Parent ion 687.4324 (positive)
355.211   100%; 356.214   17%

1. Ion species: [2M+Na]+
2. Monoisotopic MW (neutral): 332.2212
3. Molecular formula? C18H28N4O2
4. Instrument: Bruker timsTOF Pro 2
5. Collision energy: 20/40/60 eV combined
6. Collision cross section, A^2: 264.9
